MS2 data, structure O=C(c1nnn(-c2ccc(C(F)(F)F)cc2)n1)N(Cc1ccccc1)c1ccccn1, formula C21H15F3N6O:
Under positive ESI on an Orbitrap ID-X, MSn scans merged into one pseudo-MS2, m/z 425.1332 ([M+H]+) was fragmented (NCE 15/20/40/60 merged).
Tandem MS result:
strong (>30%): 91.0541 [C7H7+] 225.1023
medium (5-30%): 65.0385 145.0259 [C7H4F3+] 173.0322 223.0868 224.0945
weak (<5%): 51.0229 63.0228 [C5H3+] 75.0229 [C6H3+] 113.0396 123.0352 125.0196 [C7H3F2+] 147.0552 369.1209 425.1332 [C21H16F3N6O+]
